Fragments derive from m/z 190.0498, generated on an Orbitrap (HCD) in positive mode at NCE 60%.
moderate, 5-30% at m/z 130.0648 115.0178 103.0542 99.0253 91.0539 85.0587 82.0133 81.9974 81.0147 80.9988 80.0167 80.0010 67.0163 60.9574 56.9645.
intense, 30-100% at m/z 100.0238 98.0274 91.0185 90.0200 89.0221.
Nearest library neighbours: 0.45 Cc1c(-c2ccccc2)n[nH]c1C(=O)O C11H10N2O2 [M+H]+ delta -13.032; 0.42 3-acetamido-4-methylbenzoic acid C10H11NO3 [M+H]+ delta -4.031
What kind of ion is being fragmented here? [M+H]+
Formula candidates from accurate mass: C10H7NO3 (-0.4 ppm), C8H9F2NS (+0.8 ppm), C5H8ClN5O (+4.2 ppm)
Proposed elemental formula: C10H7NO3
